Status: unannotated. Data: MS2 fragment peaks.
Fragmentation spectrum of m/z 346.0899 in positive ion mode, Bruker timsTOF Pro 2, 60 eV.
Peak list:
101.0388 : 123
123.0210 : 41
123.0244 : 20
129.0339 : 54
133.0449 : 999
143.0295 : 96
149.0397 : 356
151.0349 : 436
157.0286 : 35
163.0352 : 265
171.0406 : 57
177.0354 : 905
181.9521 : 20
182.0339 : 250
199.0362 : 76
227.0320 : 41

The [M+H]+ assignment implies a neutral mass of 346.0899 - 1.0073 = 345.0826 Da.
formula_candidates=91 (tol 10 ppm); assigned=C15H14F3NO5; error=+0.6 ppm; rdbe=8
Given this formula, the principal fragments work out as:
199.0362 C10H6F3O+, loss of C5H9NO4
182.0339 C10H5F3+, loss of C5H10NO5
163.0352 C10H5F2+, loss of C5H10FNO5
151.0349 C9H5F2+, loss of C6H10FNO5
101.0388 C8H5+, loss of C7H10F3NO5
Assigned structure COC(=O)C(CO)NC(=O)C1=Cc2ccccc2OC1C(F)(F)F; molecular formula C15H14F3NO5.
